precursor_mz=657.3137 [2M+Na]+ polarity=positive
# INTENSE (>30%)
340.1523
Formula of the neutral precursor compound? C18H23NO4. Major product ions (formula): 340.1523 C18H23NNaO4+. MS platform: Bruker timsTOF Pro 2. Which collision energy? 20 eV. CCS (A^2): 249.8.
